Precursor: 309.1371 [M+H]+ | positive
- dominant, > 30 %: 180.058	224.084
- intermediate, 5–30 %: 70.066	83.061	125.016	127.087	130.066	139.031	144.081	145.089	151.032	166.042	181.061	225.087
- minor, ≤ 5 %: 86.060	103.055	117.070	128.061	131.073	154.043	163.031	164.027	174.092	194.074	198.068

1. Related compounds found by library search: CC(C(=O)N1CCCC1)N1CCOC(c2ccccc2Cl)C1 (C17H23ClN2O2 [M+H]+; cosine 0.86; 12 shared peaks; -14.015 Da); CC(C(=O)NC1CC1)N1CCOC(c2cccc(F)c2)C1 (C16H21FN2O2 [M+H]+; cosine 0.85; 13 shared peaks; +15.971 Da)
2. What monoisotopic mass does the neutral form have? 308.1292
3. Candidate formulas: C16H21ClN2O2 (+2.2 ppm), C22H16N2 (-4.9 ppm), C9H18ClFN8O (+7.2 ppm); 35 CHNOPSFCl formulas within 10 ppm
4. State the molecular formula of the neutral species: C16H21ClN2O2
5. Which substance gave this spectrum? 2-[2-(2-chlorophenyl)morpholin-4-yl]-N-cyclopropylpropanamide
6. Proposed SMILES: CC(C(=O)NC1CC1)N1CCOC(c2ccccc2Cl)C1
7. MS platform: Bruker timsTOF Pro 2
8. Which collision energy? 40 eV
9. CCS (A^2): 172.7
